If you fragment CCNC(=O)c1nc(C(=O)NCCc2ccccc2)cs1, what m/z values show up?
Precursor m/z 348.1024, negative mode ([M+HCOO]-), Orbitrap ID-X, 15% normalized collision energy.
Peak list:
strong (>30%): 44.9976
medium (5-30%): 231.0586 [C12H11N2OS-] 302.0957 [C15H16N3O2S-]
weak (<5%): 291.0800
